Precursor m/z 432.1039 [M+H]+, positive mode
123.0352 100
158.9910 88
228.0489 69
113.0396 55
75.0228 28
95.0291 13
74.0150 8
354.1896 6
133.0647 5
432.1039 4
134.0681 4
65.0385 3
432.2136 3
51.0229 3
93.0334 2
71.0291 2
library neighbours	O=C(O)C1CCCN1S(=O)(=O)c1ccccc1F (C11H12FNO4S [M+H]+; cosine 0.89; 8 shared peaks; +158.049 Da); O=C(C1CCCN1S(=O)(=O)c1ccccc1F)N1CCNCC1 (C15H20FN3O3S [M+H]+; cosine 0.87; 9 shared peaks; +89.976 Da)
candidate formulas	C19H23ClFNO5S (-0.8 ppm), C12H14F5N7O5 (-2.4 ppm), C20H18FN3O5S (+3.5 ppm), C13H19F2N3O11 (-5.0 ppm); 125 CHNOPSFCl formulas within 5 ppm
formula	C20H18FN3O5S
fragments	228.0489 C10H11FNO2S+, 158.9910 C6H4FO2S+, 75.0228 C6H3+
smiles	CN1C(=O)c2cccc(NC(=O)C3CCCN3S(=O)(=O)c3ccc(F)cc3)c2C1=O
instrument	Orbitrap ID-X, MSn scans merged into one pseudo-MS2
collision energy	NCE 15/20/40/60 merged
